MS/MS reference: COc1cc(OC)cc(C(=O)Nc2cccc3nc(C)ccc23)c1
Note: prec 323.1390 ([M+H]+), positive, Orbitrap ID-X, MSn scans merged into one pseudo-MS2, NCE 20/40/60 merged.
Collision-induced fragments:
mass_to_charge <- c(51.023, 65.039, 79.018, 91.054, 107.013, 108.020, 112.052, 117.057, 122.036, 130.065, 131.073, 141.055, 151.039, 155.070, 158.084, 160.076, 165.055, 265.098, 307.108, 323.139)
RelativeIntensity <- c(3.5, 3.6, 6.0, 4.5, 5.2, 7.9, 3.5, 6.2, 9.4, 10.1, 14.7, 8.9, 13.6, 25.3, 20.7, 26.2, 15.1, 4.4, 5.1, 100.0)
ann <- c(NA, NA, NA, "C7H7+", NA, NA, NA, NA, "C7H6O2+", "C9H8N+", NA, NA, "C8H7O3+", NA, "C10H10N2+", NA, "C9H9O3+", "C16H13N2O2+", "C18H15N2O3+", "C19H19N2O3+")
